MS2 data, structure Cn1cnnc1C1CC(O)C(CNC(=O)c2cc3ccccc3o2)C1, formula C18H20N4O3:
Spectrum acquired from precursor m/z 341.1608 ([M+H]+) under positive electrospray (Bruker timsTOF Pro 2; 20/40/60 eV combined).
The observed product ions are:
341.1617;100,323.1510;58,162.1032;58,145.0293;50,147.0796;12,89.0390;11,146.0718;8,84.0561;6,79.0547;6,205.1091;5,305.1401;5,77.0391;4,222.0920;3,160.0875;3
